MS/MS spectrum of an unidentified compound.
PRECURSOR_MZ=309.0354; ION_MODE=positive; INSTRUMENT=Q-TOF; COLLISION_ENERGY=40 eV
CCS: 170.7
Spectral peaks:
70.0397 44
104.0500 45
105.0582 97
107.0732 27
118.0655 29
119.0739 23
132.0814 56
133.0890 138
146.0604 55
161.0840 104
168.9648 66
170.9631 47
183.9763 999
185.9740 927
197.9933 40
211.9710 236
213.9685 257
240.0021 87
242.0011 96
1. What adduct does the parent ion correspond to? [M+H]+
2. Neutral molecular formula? C12H13BrN4O
3. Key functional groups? amide; benzene ring; aryl bromide
4. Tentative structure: Cc1cc(NC(=O)CCn2cncn2)ccc1Br
5. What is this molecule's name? N-(4-bromo-3-methylphenyl)-3-(1H-1,2,4-triazol-1-yl)propanamide
